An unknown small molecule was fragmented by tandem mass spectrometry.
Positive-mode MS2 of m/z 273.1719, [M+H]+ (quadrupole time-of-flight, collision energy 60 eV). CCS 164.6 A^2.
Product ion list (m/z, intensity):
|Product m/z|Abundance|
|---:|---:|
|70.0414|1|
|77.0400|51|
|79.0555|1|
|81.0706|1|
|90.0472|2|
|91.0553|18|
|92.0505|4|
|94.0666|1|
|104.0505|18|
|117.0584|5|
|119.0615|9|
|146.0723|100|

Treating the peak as [M+H]+ leaves a neutral of 273.1719 - 1.0073 = 272.1646 Da.
Mass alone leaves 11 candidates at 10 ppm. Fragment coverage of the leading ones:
C12H21FN4O2 -0.8 ppm, 40%
C15H20N4O +3.4 ppm, 100%
C8H17FN10 +9.0 ppm, 53%
Fragment-based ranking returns C15H20N4O; error = +3.4 ppm, RDBE = 8.
Product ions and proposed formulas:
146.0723 C8H8N3+, loss of C7H13NO
92.0505 C6H6N+, loss of C9H15N3O
77.0400 C6H5+, loss of C9H16N4O; phenyl
Identity: 4,4-dimethyl-N-[(4-phenyl-4H-1,2,4-triazol-3-yl)methyl]oxolan-3-amine, C15H20N4O, structure CC1(C)COCC1NCc1nncn1-c1ccccc1.
